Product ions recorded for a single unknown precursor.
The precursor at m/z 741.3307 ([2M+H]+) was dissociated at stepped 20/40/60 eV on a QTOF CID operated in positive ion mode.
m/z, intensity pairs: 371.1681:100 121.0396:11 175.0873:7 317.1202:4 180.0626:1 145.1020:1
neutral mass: 370.1605
formula: C20H20F2N4O
groups: amide, benzene ring, pyridine, indole, aryl fluoride
smiles: O=C(NCCc1c[nH]c2cc(F)cc(F)c12)c1ccc(NCC2CC2)nc1
